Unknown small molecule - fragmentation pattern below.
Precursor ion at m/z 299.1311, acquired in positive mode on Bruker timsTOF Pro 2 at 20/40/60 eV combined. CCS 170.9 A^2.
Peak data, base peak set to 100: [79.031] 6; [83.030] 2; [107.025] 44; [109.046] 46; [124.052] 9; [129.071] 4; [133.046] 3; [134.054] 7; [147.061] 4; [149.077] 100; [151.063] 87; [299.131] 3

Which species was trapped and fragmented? [M+H]+. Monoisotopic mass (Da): 298.1230. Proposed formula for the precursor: C16H16FN4O+. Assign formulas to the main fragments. 151.063 C6H7N4O+; 149.077 C10H10F+; 109.046 C7H6F+. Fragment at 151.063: C6H7N4O+. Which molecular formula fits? C16H15FN4O. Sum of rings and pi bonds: 11. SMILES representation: Cc1noc2ncnc(NC3CCCc4cc(F)ccc43)c12.
